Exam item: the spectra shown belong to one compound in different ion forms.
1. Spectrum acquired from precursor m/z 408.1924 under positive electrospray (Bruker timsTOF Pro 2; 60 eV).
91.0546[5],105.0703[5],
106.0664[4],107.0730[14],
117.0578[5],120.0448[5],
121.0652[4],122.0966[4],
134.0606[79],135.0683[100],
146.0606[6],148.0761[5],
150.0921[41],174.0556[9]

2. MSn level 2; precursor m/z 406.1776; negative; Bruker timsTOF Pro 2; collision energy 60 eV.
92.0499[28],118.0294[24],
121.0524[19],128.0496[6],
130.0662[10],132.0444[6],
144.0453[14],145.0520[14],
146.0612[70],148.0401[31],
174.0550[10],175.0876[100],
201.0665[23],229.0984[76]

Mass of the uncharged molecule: 407.1851 from 408.1924 as [M+H]+; 407.1849 from 406.1776 as [M-H]-.
{"formula": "C23H25N3O4", "fragments": "from the [M-H]- precursor, 229.0984 C13H13N2O2-; 175.0876 C10H11N2O-; 148.0401 C8H6NO2-; 146.0612 C9H8NO-; 92.0499 C6H6N-", "smiles": "COc1ccc(C)cc1N1CC(C(=O)Nc2cccc(C(=O)NC3CC3)c2)CC1=O"}
